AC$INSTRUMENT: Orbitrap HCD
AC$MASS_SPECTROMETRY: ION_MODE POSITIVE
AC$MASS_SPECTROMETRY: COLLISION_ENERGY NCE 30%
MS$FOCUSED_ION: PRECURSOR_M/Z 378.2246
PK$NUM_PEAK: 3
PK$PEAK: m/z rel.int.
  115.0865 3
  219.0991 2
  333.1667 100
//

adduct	[M+H]+
formula	C17H27N7O3
smiles	CN(C)C(=O)NCCN(C)c1ncnc2c1ncn2CC(O)C1CCCO1
